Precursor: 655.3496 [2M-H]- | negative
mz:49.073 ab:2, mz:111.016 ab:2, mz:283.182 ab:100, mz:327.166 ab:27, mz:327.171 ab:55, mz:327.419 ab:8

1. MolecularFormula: C19H24N2O3
2. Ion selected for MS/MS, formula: C38H47N4O6-
3. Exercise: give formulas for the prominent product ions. 327.171 C19H23N2O3-, 283.182 C18H23N2O-
4. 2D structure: Cc1cc(C(C)N2CCN(c3ccccc3)C(C)C2)oc1C(=O)O
5. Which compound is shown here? 3-methyl-5-[1-(3-methyl-4-phenylpiperazin-1-yl)ethyl]furan-2-carboxylic acid
6. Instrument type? Bruker timsTOF Pro 2
7. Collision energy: 40 eV
8. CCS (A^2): 238.4
